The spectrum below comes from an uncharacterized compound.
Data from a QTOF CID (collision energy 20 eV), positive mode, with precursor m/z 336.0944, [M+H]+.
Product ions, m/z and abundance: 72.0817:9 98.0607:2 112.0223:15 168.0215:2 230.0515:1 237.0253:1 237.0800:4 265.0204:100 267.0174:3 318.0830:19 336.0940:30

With [M+H]+ as the ion type, we get M = 336.0944 - 1.0073 = 335.0871.
Formula: C16H18ClN3OS, +3.6 ppm, RDBE 9 (one of 82 candidates at 10 ppm).
Product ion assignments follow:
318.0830 C16H17ClN3S+, loss of water (H2O)
265.0204 C12H10ClN2OS+, loss of pyrrolidine (C4H9N)
237.0800 C12H14ClN2O+, loss of C4H5NS
112.0223 C5H6NS+, loss of C11H13ClN2O
72.0817 C4H10N+, loss of C12H9ClN2OS
Candidate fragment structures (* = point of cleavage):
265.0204 *C(=O)c1cc(Cl)ccc1NCc1nc(C)cs1
237.0800 *CNc1ccc(Cl)cc1C(=O)N1CCCC1
112.0223 *Cc1nc(C)cs1
72.0817 *N1CCCC1
Match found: C16H18ClN3OS / Cc1csc(CNc2ccc(Cl)cc2C(=O)N2CCCC2)n1
